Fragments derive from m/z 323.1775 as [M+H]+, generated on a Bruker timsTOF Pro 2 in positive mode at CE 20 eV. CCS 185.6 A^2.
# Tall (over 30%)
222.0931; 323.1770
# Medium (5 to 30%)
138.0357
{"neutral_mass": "322.1693", "fragments": "222.0931 C12H13FNO2+; 138.0357 C7H5FNO+", "formula": "C17H23FN2O3", "smiles": "CC(C)CC(=O)Nc1ccc(C(=O)NC2CCCOC2)cc1F"}
